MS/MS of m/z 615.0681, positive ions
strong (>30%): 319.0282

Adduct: [2M+Na]+
Formula: C11H12N4O2S2
Instrument: Bruker timsTOF Pro 2
Collision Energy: 20 eV
Ccs: 219.6
